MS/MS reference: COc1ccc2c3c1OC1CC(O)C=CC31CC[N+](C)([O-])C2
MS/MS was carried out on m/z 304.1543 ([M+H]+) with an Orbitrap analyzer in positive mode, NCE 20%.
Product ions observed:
s (above 30% of base peak): m/z 304.154 [C17H22NO4+]
m (5-30%): m/z 213.091 [C14H13O2+], 231.101 [C14H15O3+]
w (below 5%): m/z 209.096 [C15H13O+], 286.144 [C17H20NO3+]
